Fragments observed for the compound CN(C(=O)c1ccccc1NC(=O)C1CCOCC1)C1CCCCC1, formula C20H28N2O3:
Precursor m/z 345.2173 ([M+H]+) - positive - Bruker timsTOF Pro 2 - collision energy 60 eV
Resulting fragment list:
83.049 43%,
92.050 42%,
120.045 100%,
146.024 43%,
158.061 35%,
168.080 27%,
188.071 25%,
196.077 23%
CCS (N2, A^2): 185.3
